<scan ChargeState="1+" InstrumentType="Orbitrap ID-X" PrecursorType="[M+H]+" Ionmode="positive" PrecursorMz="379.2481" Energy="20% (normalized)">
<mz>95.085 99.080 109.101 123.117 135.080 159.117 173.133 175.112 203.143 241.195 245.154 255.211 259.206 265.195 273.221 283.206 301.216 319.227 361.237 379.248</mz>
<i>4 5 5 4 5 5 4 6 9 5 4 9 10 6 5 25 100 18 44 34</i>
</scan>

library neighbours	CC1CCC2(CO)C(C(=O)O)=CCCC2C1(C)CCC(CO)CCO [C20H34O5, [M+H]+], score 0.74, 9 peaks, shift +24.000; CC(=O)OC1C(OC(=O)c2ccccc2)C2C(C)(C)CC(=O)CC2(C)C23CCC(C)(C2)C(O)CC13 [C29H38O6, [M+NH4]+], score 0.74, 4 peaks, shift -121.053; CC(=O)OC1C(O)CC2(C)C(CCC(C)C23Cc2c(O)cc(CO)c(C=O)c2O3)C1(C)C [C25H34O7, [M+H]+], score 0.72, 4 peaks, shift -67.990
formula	C22H34O5
class	Prenol lipids / Diterpenoids
smiles	CC(=O)OCC1=CC(=O)CC2C1(C)CCC(C)C2(C)CCC(C)CC(=O)O
